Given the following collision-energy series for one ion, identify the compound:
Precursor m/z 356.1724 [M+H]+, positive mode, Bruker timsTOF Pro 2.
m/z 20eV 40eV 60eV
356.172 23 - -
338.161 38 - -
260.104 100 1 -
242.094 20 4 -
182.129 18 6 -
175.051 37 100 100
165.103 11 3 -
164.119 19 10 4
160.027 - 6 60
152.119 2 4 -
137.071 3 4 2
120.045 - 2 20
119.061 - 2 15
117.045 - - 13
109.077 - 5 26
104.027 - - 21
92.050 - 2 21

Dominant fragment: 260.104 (C13H14N3O3+) at low energy, 175.051 (C9H7N2O2+) at high energy.
{"fragments": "338.161 C18H20N5O2+, 260.104 C13H14N3O3+, 242.094 C13H12N3O2+, 182.129 C9H16N3O+, 175.051 C9H7N2O2+, 165.103 C9H13N2O+, 164.119 C9H14N3+, 120.045 C7H6NO+", "formula": "C18H21N5O3", "smiles": "COc1cccc2c(C(=O)NC3CCOC3c3cnn(C)c3C)n[nH]c12"}
